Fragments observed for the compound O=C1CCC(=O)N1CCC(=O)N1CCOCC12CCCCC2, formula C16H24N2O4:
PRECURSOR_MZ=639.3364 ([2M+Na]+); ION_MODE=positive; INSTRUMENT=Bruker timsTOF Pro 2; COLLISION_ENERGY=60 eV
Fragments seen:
strong (>30%): 331.163 [C16H24N2NaO4+]
medium (5-30%): 98.060 [C5H8NO+] 154.050 [C7H8NO3+] 197.092 [C9H13N2O3+]
weak (<5%): 80.050 [C5H6N+] 136.041 [C7H6NO2+] 215.104 [C12H16NaO2+]
